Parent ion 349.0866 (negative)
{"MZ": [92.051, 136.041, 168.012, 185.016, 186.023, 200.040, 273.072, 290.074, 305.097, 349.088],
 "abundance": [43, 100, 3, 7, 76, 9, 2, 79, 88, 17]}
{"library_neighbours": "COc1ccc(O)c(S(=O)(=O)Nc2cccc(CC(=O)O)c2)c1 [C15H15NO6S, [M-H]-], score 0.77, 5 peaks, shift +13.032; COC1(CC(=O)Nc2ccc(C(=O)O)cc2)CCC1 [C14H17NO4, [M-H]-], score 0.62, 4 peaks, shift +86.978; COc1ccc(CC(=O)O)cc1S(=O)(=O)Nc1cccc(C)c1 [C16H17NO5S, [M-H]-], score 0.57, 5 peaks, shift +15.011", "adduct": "[M-H]-", "candidate_formulas": "C16H18N2O5S (+0.7 ppm), C10H21Cl2FN4O4 (+4.2 ppm), C8H14F4N6O5 (-6.6 ppm); 111 CHNOPSFCl formulas within 10 ppm", "formula": "C16H18N2O5S", "fragments": "305.097 C15H17N2O3S-; 290.074 C14H14N2O3S-; 186.023 C7H8NO3S-; 136.041 C7H6NO2-; 92.051 C6H6N-", "groups": "carboxylic acid, methoxy, sulfonamide, benzene ring, pyridine", "smiles": "COc1ccc(C)cc1S(=O)(=O)NCCc1cccc(C(=O)O)n1", "name": "6-[2-(2-methoxy-5-methylbenzenesulfonamido)ethyl]pyridine-2-carboxylic acid", "instrument": "Bruker timsTOF Pro 2", "collision_energy": "20 eV", "ccs": "179.6"}
